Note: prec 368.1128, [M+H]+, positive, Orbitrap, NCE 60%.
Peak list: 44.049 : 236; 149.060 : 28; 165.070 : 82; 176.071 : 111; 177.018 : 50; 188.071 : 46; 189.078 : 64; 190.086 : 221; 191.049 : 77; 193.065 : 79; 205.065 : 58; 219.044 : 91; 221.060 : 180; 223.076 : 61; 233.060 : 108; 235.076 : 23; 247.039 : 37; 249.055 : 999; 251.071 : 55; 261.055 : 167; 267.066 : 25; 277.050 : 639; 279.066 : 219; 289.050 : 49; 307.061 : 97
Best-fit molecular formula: C20H17NO6
Groups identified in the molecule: lactone, tertiary amine, benzene ring
SMILES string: CN1CCc2cc3c(cc2C1C1OC(=O)c2c1ccc1c2OCO1)OCO3
What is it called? bicuculline
Which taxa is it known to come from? Fumaria parviflora, Fumaria vaillantii, Corydalis sibirica, among others
